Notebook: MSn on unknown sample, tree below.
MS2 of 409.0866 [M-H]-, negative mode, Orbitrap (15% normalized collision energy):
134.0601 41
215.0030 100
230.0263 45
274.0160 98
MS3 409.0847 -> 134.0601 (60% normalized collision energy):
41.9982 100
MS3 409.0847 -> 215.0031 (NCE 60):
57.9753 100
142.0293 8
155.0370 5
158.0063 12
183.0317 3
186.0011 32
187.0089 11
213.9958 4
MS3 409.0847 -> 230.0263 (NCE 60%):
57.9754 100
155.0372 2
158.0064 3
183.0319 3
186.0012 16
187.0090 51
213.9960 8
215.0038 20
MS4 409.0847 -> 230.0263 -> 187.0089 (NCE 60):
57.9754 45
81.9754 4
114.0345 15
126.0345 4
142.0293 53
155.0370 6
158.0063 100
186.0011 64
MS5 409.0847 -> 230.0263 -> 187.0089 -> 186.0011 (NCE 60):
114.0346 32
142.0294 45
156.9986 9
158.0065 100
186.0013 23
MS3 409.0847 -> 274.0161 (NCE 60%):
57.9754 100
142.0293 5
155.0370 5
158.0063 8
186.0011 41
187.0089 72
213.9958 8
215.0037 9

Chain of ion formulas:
C21H17N2O5S- -(C13H9NO4S)-> C8H8NO-
formula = C21H18N2O5S
smiles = COc1ccc(-c2ccc(C(=O)O)o2)c(NC(=S)NC(=O)c2ccccc2C)c1
